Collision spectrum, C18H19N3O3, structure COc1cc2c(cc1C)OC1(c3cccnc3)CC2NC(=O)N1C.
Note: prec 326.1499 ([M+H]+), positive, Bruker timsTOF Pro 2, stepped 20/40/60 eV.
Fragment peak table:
326.1522:100 "C18H20N3O3+", 283.1451:4 "C17H19N2O2+", 254.1178:11 "C16H16NO2+", 253.1049:3, 252.1038:4 "C16H14NO2+", 251.1183:2 "C16H15N2O+", 204.1025:5 "C12H14NO2+", 192.0666:8 "C10H10NO3+", 189.0801:3 "C11H11NO2+", 148.0766:2 "C9H10NO+", 145.0768:3 "C9H9N2+", 135.0925:6 "C8H11N2+", 119.0612:13 "C7H7N2+", 104.0501:13 "C7H6N+", 78.0353:3 "C5H4N+"
Collision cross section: 183.0
